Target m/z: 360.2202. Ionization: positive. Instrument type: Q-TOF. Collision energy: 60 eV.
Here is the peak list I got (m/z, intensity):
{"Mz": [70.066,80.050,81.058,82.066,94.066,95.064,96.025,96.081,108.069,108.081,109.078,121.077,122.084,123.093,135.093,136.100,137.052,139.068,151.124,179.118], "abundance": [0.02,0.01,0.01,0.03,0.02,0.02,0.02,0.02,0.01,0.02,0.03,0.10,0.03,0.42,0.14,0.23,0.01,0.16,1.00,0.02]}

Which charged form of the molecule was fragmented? [M+H]+
Which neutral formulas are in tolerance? C11H28ClF2N9 (+1.4 ppm), C19H26FN5O (+2.2 ppm), C15H32ClF2N3O2 (-6.1 ppm), C13H31ClFN5O3 (+8.3 ppm); 28 CHNOPSFCl formulas within 10 ppm
Write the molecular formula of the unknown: C19H26FN5O
Main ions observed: 139.068 C7H8FN2+; 82.066 C5H8N+
RDB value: 9
Identify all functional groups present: amide, pyridine, piperazine, pyrazole, aryl fluoride
Identify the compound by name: 2-(3,5-diethyl-1-methyl-1H-pyrazol-4-yl)-1-[4-(5-fluoropyridin-2-yl)piperazin-1-yl]ethan-1-one
In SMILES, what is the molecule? CCc1nn(C)c(CC)c1CC(=O)N1CCN(c2ccc(F)cn2)CC1
